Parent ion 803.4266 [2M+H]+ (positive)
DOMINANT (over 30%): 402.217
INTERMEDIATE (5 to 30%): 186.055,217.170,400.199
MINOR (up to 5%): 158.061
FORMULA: C25H27N3O2
FRAGMENTS: 402.217 C25H28N3O2+, 217.170 C14H21N2+, 186.055 C11H8NO2+, 158.061 C10H8NO+
SMILES: O=C(Cc1cc2ccccc2[nH]c1=O)N1CCC2(CCN(Cc3ccccc3)C2)C1
INSTRUMENT: Bruker timsTOF Pro 2
COLLISION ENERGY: 20/40/60 eV combined
CCS: 269.8
